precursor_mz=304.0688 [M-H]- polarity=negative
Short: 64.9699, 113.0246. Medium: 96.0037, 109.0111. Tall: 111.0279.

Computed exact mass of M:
305.0756
Candidate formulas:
C12H19NO4S2 (+1.7 ppm), C14H21Cl2NS (-3.6 ppm), C13H18ClFNO2P (+4.3 ppm); 53 CHNOPSFCl formulas within 10 ppm
Q: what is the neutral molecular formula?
C12H19NO4S2
MS2 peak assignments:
111.0279 C6H7S-; 109.0111 C6H5S-; 96.0037 C5H4S-
Groups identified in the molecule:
carboxylic acid, sulfonamide, thiophene
In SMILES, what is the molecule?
Cc1cc(S(=O)(=O)N(CC(=O)O)CC(C)C)c(C)s1
Title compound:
2-[N-(2-methylpropyl)-2,5-dimethylthiophene-3-sulfonamido]acetic acid
Which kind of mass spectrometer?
Bruker timsTOF Pro 2
CE:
60 eV
CCS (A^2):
169.8
